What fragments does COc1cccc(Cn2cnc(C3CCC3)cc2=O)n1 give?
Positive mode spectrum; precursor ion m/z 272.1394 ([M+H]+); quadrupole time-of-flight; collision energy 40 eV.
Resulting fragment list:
77.039(222) = C6H5+;
79.042(87) = C5H5N+;
79.055(122);
92.050(138) = C6H6N+;
94.066(191) = C6H8N+;
107.037(173) = C6H5NO+;
122.061(999) = C7H8NO+;
244.108(41) = C13H14N3O2+
Ion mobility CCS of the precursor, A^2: 163.4
